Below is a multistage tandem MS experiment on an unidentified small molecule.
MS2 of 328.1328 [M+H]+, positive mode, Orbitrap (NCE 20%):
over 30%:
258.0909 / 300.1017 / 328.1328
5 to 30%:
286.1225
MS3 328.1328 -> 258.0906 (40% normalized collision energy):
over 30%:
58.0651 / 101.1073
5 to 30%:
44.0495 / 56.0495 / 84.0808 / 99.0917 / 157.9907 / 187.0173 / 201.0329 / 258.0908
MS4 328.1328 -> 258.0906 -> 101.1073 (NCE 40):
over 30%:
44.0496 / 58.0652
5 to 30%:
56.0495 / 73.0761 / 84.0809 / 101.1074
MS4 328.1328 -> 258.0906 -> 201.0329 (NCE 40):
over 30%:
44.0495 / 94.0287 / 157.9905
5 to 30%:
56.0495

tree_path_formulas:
C14H22N3O4S+ -(C4H6O)-> C10H16N3O3S+ -(C5H3NO3S)-> C5H13N2+
C14H22N3O4S+ -(C4H6O)-> C10H16N3O3S+ -(C3H7N)-> C7H9N2O3S+
Q: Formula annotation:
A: C14H21N3O4S
Q: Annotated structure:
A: CCOc1ccncc1S(=O)(=O)N1CCCN(C(C)=O)CC1
Q: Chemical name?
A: 1-{4-[(4-ethoxypyridin-3-yl)sulfonyl]-1,4-diazepan-1-yl}ethan-1-one
